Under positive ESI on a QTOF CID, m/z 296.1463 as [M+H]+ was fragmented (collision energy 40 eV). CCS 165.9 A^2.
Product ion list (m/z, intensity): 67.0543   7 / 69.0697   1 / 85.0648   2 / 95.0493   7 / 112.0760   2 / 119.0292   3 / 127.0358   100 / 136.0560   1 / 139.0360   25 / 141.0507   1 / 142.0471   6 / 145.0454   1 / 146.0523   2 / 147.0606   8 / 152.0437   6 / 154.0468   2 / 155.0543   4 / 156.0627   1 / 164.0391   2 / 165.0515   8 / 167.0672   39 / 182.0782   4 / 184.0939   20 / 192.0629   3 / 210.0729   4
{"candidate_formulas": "C16H19F2NO2 (+2.2 ppm), C16H22FNOS (-5.4 ppm), C9H22N5O4P (-6.5 ppm), C10H22ClN5O3 (-7.1 ppm); 22 CHNOPSFCl formulas within 10 ppm", "formula": "C16H19F2NO2", "smiles": "O=C(NCC1(c2ccc(F)cc2F)CC1)C1(O)CCCC1", "name": "N-{[1-(2,4-difluorophenyl)cyclopropyl]methyl}-1-hydroxycyclopentane-1-carboxamide"}
